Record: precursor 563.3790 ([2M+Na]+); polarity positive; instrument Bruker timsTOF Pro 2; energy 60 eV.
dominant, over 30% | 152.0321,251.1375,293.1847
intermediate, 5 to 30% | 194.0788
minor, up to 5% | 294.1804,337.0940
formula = C14H26N2O3
smiles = CC(C)OC(=O)CCCNC(=O)N1CCCCCC1
name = propan-2-yl 4-[(azepane-1-carbonyl)amino]butanoate
